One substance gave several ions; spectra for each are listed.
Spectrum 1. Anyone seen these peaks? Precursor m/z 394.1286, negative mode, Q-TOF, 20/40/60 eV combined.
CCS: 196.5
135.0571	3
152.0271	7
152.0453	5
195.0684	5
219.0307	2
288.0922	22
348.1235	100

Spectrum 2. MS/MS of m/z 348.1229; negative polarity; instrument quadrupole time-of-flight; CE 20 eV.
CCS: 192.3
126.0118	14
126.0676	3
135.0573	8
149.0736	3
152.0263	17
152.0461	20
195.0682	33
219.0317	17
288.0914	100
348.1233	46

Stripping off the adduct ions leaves 349.1304 from 394.1286 as [M+HCOO]-; 349.1302 from 348.1229 as [M-H]-.
1. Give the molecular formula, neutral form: C16H20ClN5O2
2. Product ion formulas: from the [M-H]- precursor, 152.0461 C6H6N3O2-, 126.0676 C5H8N3O-, 126.0118 C6H5ClN-
3. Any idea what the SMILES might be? COCc1cn(CC(=O)N2CCN(c3cccc(Cl)c3)CC2)nn1
